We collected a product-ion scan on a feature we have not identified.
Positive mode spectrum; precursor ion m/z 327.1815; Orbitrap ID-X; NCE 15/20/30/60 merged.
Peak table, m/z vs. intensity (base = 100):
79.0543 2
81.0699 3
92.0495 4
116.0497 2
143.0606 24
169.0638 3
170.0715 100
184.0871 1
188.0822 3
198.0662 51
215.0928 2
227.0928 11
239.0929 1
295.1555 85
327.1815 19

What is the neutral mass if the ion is [M+H]+? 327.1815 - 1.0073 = 326.1742 Da.
Filtering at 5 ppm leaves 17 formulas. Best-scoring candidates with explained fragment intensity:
C18H22N4O2 -0.2 ppm, 100%
C9H24FN8O2P -0.5 ppm, 89%
C18H30OS2 +1.3 ppm, 35%
C10H26N6O4S +1.8 ppm, 53%
Fragment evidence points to C18H22N4O2; deviation -0.2 ppm, 10 rings plus double bonds.
Assigned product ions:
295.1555 C17H19N4O+, loss of methanol (CH4O)
227.0928 C12H11N4O+, loss of C6H12O
198.0662 C11H8N3O+, loss of C7H15NO
170.0715 C10H8N3+, loss of C8H15NO2
143.0606 C9H7N2+, loss of C9H16N2O2
Cleavage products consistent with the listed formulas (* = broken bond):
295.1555 *C1(C)CCN(C(=O)c2cccc(Nc3cnccn3)c2)CC1
198.0662 *C(=O)c1cccc(Nc2cnccn2)c1
170.0715 *c1cccc(Nc2cnccn2)c1
Pretty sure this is COC1(C)CCN(C(=O)c2cccc(Nc3cnccn3)c2)CC1 - formula checks out as C18H22N4O2.
